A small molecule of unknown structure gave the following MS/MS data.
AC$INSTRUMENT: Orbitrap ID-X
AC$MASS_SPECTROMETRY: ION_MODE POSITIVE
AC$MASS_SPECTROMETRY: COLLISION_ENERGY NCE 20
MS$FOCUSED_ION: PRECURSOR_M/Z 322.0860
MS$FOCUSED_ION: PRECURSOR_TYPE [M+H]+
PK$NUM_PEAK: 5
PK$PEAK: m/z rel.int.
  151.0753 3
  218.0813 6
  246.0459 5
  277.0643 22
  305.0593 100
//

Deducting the [M+H]+ adduct from the precursor gives 322.0860 - 1.0073 = 321.0787 Da.
Within 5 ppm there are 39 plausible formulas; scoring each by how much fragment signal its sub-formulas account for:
C14H12F5NO2 -0.3 ppm, 96%
C12H9F2N7O2 +0.5 ppm, 96%
C14H15N3O4S +1.2 ppm, 100%
On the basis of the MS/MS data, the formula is C14H15N3O4S (+1.2 ppm; 9 rings and double bonds).
Annotated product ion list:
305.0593 C14H13N2O4S+, loss of ammonia (H3N)
277.0643 C13H13N2O3S+, loss of formamide (or NH3 + CO) (CH3NO)
246.0459 C12H10N2O2S+, loss of C2H6NO2
Substructures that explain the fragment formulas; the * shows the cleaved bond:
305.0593 *C(=O)Cn1c(-c2cc(OC)ccc2OC)cc(=O)[nH]c1=S
277.0643 *Cn1c(-c2cc(OC)ccc2OC)cc(=O)[nH]c1=S
Based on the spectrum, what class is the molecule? Organoheterocyclic compounds > Diazines > Pyrimidines and pyrimidine derivatives
Annotation: COc1ccc(OC)c(-c2cc(=O)[nH]c(=S)n2CC(N)=O)c1, C14H15N3O4S
